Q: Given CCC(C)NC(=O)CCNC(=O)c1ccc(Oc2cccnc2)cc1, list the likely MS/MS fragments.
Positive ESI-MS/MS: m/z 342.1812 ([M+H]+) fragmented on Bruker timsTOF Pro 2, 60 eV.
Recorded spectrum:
INTENSE (over 30%): 198.056 [C12H8NO2+] 142.066 [C10H8N+] 141.058 [C10H7N+] 115.055
MODERATE (5 to 30%): 170.061 [C11H8NO+] 169.053 [C11H7NO+] 121.029 [C7H5O2+] 78.035 [C5H4N+]
FAINT (up to 5%): 197.072 [C12H9N2O+] 140.051 [C10H6N+] 89.040 [C7H5+]
Collision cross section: 195.0
